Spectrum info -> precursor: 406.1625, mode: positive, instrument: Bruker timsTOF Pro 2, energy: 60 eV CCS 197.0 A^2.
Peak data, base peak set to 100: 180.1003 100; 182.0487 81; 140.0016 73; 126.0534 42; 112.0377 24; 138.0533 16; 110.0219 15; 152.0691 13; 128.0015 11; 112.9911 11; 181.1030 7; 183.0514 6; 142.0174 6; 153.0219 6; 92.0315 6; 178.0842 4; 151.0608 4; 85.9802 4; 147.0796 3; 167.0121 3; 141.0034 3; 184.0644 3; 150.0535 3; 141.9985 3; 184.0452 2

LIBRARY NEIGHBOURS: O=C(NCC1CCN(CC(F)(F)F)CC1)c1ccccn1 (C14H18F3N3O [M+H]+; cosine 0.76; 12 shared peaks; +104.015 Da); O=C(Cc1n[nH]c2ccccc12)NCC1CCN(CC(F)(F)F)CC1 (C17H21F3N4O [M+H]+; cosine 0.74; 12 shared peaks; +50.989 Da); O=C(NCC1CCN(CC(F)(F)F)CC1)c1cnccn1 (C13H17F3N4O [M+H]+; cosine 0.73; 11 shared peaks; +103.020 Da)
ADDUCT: [M+H]+
FORMULA: C17H23ClF3N5O
FRAGMENTS: 153.0219 C7H6ClN2+; 128.0015 C4H3ClN3+; 110.0219 C3H3F3N+
SMILES: O=C(NCC1CCN(CC(F)(F)F)CC1)c1nc(N2CCCC2)ncc1Cl
NAME: 5-chloro-2-(pyrrolidin-1-yl)-N-{[1-(2,2,2-trifluoroethyl)piperidin-4-yl]methyl}pyrimidine-4-carboxamide
